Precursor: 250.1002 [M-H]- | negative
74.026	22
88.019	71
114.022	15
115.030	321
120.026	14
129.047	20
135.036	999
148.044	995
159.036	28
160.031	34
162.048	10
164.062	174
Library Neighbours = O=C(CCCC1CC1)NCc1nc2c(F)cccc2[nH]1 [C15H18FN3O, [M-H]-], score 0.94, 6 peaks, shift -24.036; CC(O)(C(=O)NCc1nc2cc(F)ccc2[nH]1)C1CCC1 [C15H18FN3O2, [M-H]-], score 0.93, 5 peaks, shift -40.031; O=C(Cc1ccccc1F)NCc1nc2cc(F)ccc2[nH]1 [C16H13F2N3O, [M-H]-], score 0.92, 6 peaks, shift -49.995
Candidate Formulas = C12H14FN3O2 (+1.9 ppm), C7H15ClFN7 (+5.3 ppm), C11H19ClFNO2 (-5.4 ppm), C15H13N3O (+6.4 ppm), C7H14F5N3O (+7.1 ppm); 11 CHNOPSFCl formulas within 10 ppm
Formula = C12H14FN3O2
Name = 2-ethoxy-N-[(5-fluoro-1H-1,3-benzodiazol-2-yl)methyl]acetamide
Smiles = CCOCC(=O)NCc1nc2cc(F)ccc2[nH]1
Instrument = Bruker timsTOF Pro 2
Collision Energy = 60 eV
Ccs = 167.0
